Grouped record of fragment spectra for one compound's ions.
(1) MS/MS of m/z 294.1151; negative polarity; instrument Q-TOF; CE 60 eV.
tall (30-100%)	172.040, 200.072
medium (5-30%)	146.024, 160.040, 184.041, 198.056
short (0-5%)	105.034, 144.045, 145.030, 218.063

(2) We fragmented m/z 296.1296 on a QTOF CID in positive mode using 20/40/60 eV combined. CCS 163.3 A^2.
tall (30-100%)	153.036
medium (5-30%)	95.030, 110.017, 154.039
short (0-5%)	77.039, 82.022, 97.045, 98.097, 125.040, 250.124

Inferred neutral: 295.1224 from 294.1151 as [M-H]-; 295.1223 from 296.1296 as [M+H]+
1. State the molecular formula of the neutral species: C15H18FNO4
2. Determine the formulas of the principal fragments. from the [M-H]- precursor, 200.072 C12H10NO2-, 172.040 C10H6NO2-, 160.040 C9H6NO2-, 146.024 C8H4NO2-, 105.034 C7H5O-
3. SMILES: COc1ccc(C(=O)N2CCCC(C)C2C(=O)O)c(F)c1
